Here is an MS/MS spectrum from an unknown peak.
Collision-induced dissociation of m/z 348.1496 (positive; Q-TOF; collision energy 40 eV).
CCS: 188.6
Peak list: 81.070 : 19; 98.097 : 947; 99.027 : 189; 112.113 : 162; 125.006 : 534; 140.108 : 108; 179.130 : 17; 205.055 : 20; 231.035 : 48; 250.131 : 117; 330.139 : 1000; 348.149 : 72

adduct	[M+H]+
formula	C16H21N5O2S
smiles	C1CCCN(C(=O)Cn2cnc(NC(=O)c3ccc(C)s3)n2)CC1
